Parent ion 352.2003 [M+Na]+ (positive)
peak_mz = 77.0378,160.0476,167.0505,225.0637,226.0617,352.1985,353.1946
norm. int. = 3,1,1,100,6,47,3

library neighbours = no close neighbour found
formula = C19H27N3O2
fragments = 225.0637 C11H10N2NaO2+
diagnostic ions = 77.0378 = phenyl
groups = lactam, urea, benzene ring
smiles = CN(C(=O)NCC1CC(=O)Nc2ccccc21)C1CCCCCC1
instrument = Bruker timsTOF Pro 2
collision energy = 40 eV
ccs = 192.1
